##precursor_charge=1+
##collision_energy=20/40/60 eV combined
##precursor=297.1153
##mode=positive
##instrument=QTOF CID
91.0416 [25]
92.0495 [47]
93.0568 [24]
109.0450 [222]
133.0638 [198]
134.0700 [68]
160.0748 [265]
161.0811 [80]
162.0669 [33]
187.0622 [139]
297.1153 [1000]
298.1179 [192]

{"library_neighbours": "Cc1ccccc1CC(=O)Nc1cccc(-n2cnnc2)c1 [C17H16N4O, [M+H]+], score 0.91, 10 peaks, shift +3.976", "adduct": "[M+H]+", "formula": "C16H13FN4O", "fragments": "187.0622 C9H7N4O+, 109.0450 C7H6F+, 92.0495 C6H6N+", "groups": "amide, benzene ring, aryl fluoride", "smiles": "O=C(Cc1cccc(F)c1)Nc1cccc(-n2cnnc2)c1"}
